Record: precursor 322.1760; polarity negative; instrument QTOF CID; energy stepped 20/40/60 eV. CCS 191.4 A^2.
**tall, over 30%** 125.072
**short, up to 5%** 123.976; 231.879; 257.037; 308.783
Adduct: [M+HCOO]-
Neutral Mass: 277.1790
Precursor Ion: C16H24N3O4-
Fragments: 125.072 C6H9N2O-
Formula: C15H23N3O2
Rdbe: 6
Groups: lactam, urea
Smiles: O=C(NC1CC12CCCCC2)N1CC(=O)N(C2CC2)C1
